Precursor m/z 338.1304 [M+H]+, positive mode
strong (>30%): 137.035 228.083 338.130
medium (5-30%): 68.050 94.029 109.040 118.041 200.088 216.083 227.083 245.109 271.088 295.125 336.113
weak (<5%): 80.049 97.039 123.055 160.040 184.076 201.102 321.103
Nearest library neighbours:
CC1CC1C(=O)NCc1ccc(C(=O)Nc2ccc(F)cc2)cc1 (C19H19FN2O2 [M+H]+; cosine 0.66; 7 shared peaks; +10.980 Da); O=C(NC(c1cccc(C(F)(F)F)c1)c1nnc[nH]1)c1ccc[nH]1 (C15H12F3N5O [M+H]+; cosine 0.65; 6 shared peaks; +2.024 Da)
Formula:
C19H16FN3O2
Fragment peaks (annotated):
271.088 C15H12FN2O2+; 228.083 C14H11FNO+; 227.083 C13H11N2O2+; 94.029 C5H4NO+; 68.050 C4H6N+
Structural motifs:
amide, benzene ring, aryl fluoride
Enter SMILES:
O=C(Nc1ccc(F)cc1)c1ccc(CNC(=O)c2ccc[nH]2)cc1
MS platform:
Bruker timsTOF Pro 2
Which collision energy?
20 eV
Collision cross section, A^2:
189.3
